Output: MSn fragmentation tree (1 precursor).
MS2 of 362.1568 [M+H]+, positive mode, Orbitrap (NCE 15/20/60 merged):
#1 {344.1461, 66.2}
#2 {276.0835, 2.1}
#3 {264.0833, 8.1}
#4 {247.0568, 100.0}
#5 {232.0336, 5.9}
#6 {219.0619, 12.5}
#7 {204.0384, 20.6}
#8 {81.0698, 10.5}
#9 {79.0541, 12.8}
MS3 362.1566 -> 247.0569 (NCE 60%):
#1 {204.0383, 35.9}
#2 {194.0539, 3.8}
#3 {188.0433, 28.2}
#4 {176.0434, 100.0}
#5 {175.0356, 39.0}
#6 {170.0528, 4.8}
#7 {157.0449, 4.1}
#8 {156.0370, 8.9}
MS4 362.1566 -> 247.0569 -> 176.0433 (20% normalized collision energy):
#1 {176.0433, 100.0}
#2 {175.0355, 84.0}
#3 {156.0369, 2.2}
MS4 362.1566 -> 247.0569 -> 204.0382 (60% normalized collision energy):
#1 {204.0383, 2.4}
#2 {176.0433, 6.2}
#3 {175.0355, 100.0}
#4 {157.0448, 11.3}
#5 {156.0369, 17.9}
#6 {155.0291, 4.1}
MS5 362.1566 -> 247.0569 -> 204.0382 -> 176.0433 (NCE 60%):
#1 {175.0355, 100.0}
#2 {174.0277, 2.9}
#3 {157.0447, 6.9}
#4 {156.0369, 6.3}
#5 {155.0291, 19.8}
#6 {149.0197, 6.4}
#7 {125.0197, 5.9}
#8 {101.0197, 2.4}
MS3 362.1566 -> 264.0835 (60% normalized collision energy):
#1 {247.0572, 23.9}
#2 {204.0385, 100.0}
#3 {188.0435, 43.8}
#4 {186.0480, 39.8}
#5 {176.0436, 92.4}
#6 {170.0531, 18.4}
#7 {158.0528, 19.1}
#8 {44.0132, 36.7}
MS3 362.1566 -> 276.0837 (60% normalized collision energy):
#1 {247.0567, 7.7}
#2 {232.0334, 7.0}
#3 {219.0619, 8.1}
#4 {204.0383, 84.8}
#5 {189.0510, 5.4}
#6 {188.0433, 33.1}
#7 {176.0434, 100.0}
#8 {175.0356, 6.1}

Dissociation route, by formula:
C20H22F2NO3+ -(C6H13NO)-> C14H9F2O2+ -(C3H3O2)-> C11H6F2+
C20H22F2NO3+ -(C6H13NO)-> C14H9F2O2+ -(C2H3O)-> C12H6F2O+ -(CO)-> C11H6F2+
C20H22F2NO3+ -(C6H10O)-> C14H12F2NO2+
C20H22F2NO3+ -(C5H10O)-> C15H12F2NO2+
{"formula": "C20H21F2NO3", "smiles": "COc1ccc(-c2ccc(C(=O)NCCC3(O)CCC3)c(F)c2)c(F)c1", "name": "2',3-difluoro-N-[2-(1-hydroxycyclobutyl)ethyl]-4'-methoxy-[1,1'-biphenyl]-4-carboxamide"}
